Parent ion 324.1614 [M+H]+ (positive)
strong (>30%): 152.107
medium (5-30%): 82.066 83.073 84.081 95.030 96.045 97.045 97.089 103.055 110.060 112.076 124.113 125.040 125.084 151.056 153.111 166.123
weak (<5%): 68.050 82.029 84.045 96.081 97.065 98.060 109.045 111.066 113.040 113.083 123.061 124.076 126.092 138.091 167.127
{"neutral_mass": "323.1533", "formula": "C17H22FNO4", "fragments": "166.123 C10H16NO+, 152.107 C9H14NO+, 97.089 C6H11N+", "diagnostic_ions": "84.081 = tetrahydropyridinium (piperidine type)", "smiles": "C1(Oc2ccc(F)cc2)CCN(C(=O)CC(C)CC(=O)O)CC1", "instrument": "Bruker timsTOF Pro 2", "collision_energy": "60 eV", "ccs": "178.5"}
